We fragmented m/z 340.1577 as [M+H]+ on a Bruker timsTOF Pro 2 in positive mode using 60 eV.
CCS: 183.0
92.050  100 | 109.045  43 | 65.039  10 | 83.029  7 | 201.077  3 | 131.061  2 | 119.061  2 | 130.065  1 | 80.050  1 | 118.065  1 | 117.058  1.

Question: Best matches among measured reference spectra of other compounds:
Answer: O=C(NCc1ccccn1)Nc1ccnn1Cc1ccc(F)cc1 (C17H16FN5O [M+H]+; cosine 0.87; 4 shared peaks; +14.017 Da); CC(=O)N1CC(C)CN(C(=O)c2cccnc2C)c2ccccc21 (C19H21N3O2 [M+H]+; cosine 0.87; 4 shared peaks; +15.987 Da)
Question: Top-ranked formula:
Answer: C18H18FN5O
Question: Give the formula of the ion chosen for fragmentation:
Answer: C18H19FN5O+
Question: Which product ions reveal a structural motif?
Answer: 109.045 = fluorobenzyl
Question: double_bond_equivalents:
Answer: 12
Question: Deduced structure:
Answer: CN(Cc1ccc(F)cc1)C(=O)Nc1cnn(Cc2ccccn2)c1
